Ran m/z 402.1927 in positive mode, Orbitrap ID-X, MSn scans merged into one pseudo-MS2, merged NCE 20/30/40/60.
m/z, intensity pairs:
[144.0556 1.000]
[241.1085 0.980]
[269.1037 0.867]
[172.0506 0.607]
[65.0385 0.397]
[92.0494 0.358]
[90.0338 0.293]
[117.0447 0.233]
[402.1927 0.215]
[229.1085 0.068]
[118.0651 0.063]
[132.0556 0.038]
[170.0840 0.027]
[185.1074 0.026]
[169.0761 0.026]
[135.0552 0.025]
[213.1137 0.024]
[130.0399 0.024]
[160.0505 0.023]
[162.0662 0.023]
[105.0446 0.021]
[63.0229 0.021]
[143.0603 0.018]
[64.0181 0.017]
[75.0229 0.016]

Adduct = [M+H]+
Formula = C23H23N5O2
Groups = amide; benzene ring
Smiles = CCCc1nnc2c(=O)n(CC(=O)N3CCCc4ccccc43)c3ccccc3n12
